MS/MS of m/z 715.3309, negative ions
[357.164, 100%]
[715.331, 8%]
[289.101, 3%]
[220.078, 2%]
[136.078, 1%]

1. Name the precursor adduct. [2M-H]-
2. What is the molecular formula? C20H23FN2O3
3. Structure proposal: O=C(NC1CC2(CCN(C(=O)c3cc(O)ccc3F)C2)C1)C1CC12CC2
4. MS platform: Bruker timsTOF Pro 2
5. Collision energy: 20/40/60 eV combined
6. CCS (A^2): 265.1
